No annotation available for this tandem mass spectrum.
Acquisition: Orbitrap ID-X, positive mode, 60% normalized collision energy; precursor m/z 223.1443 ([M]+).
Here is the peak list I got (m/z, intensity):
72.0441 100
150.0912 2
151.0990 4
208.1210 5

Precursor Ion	C12H19N2O2+
Fragments	208.1210 C11H16N2O2+; 151.0990 C9H13NO+; 72.0441 C3H6NO+
Neutral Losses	CH3 (a methyl radical) to 208.1210
Formula	C12H19N2O2+
Class	Benzene and substituted derivatives / Phenoxy compounds
Groups	quaternary ammonium, carbamate, benzene ring
Smiles	CN(C)C(=O)Oc1cccc([N+](C)(C)C)c1
Name	Neostigmine
